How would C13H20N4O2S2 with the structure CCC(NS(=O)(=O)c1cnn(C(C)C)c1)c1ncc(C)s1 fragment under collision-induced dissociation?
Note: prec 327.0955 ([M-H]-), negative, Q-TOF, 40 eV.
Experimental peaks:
- tall [> 30 %]: 98.0071 [C4H4NS-], 173.0379 [C6H9N2O2S-]
- medium [5–30 %]: 109.0771 [C6H9N2-], 173.0591
- short [≤ 5 %]: 81.9766 [C3NS-], 82.9839 [C3HNS-], 198.0349 [C7H8N3O2S-]
Collision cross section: 176.5
